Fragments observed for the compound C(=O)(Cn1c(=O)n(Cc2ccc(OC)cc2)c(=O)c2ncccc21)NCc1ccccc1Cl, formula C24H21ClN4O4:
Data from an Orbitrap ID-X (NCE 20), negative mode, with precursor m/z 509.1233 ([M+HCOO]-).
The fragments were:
463.117 : 100 | 296.103 : 56 | 282.088 : 21 | 300.053 : 20 | 44.998 : 4
